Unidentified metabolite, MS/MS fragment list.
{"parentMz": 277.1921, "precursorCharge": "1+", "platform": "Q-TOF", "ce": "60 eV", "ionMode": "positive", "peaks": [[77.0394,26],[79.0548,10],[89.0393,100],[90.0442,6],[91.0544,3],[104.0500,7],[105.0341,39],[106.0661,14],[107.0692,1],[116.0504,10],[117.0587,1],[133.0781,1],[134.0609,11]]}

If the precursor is [M+H]+, then M = 277.1921 - 1.0073 = 276.1848 Da.
The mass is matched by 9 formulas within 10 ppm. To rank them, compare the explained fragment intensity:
C16H24N2O2 +3.8 ppm, 96%
C11H25ClN6 +6.9 ppm, 23%
C9H21FN8O +9.4 ppm, 5%
C9H24N8S +1.3 ppm, 4%
C11H22F2N6 -9.3 ppm, 4%
Top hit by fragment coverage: C16H24N2O2 [+3.8 ppm, RDBE 6]
Reading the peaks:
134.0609 C8H8NO+, loss of C8H17NO
116.0504 C8H6N+, loss of C8H19NO2
106.0661 C7H8N+, loss of C9H17NO2
105.0341 C7H5O+, loss of C9H20N2O; benzoyl
89.0393 C7H5+, loss of C9H20N2O2
79.0548 C6H7+, loss of C10H18N2O2
77.0394 C6H5+, loss of C10H20N2O2; phenyl
Which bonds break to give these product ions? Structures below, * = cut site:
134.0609 *C(=O)c1ccc(CN)cc1
106.0661 *c1ccc(CN)cc1
105.0341 *C(=O)c1ccc(*)cc1
89.0393 *Cc1ccc(*)cc1
The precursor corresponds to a C16H24N2O2 species with structure CC(C)CC1COCCN1C(=O)c1ccc(CN)cc1.
